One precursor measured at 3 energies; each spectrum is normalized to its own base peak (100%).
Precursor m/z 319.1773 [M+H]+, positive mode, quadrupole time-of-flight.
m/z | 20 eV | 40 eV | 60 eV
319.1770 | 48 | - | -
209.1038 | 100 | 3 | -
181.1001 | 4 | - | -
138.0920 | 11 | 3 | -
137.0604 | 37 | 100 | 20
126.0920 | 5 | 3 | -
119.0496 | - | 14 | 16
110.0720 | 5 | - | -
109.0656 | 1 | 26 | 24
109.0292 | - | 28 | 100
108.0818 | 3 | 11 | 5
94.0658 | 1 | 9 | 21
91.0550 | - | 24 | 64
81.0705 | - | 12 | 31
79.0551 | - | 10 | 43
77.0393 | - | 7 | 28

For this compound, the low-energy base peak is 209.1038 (C9H13N4O2+) and the high-energy base peak is 109.0292 (C6H5O2+).
fragments: 209.1038 C9H13N4O2+; 138.0920 C8H12NO+; 137.0604 C8H9O2+; 119.0496 C8H7O+; 109.0656 C7H9O+; 109.0292 C6H5O2+; 108.0818 C7H10N+; 94.0658 C6H8N+
formula: C16H22N4O3
smiles: n1(C)cc(C2CN(C(=O)c3occc3C(C)C)CC2OC)nn1
